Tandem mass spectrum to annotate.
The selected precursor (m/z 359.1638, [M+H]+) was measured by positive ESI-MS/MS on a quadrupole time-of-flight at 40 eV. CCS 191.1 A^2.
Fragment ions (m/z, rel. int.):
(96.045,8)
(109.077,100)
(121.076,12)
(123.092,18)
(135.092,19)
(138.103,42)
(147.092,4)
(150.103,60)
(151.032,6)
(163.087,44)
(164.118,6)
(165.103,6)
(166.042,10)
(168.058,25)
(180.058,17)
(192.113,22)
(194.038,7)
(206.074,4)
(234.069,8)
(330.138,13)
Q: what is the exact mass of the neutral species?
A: 358.1560
Q: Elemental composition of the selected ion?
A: C19H24ClN4O+
Q: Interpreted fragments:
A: 192.113 C10H14N3O+; 168.058 C9H11ClN+; 163.087 C9H11N2O+; 150.103 C8H12N3+; 138.103 C7H12N3+; 135.092 C8H11N2+; 123.092 C7H11N2+; 109.077 C6H9N2+
Q: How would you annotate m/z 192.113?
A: C10H14N3O+
Q: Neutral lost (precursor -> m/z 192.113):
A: C9H10ClN
Q: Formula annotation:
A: C19H23ClN4O
Q: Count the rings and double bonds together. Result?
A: 10
Q: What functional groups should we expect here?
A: amide, secondary amine, benzene ring, pyrrolidine, pyrazole, aryl chloride
Q: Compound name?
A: 6-chloro-2-[(3R,4S)-4-(1,5-dimethyl-1H-pyrazol-4-yl)pyrrolidine-3-carbonyl]-1,2,3,4-tetrahydroisoquinoline
Q: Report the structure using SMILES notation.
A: O=C(C1CNCC1c1cnn(C)c1C)N1CCc2cc(Cl)ccc2C1
